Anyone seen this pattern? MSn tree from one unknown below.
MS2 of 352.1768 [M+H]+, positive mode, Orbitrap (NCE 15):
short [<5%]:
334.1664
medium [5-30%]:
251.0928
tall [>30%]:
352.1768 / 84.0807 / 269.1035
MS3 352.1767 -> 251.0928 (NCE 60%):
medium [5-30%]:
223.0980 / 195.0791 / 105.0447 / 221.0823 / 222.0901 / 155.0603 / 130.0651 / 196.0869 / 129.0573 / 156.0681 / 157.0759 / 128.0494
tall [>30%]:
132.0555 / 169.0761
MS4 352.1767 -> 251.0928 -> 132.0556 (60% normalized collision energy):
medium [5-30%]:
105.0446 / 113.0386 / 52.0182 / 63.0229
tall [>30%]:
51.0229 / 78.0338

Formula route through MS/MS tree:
C19H22N5O2+ -(C5H11NO)-> C14H11N4O+ -(C7H5NO)-> C7H6N3+
FORMULA: C19H21N5O2
SMILES: n1ccc2ncc(CNc3cccc(C(=O)N4CCCC(O)C4)c3)cn12
NAME: 1-{3-[({pyrazolo[1,5-a]pyrimidin-6-yl}methyl)amino]benzoyl}piperidin-3-ol
